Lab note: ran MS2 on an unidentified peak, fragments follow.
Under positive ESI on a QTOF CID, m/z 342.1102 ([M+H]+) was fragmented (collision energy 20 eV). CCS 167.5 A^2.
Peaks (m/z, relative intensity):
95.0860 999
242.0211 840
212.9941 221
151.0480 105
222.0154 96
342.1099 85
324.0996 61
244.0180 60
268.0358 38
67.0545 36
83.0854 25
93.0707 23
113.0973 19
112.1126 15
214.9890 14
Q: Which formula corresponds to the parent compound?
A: C12H18F3N3O3S
Q: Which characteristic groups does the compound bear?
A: sulfonamide, pyrazole, trifluoromethyl
Q: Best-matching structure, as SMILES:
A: Cn1cc(S(=O)(=O)NCC2CCC(C)(C)O2)c(C(F)(F)F)n1
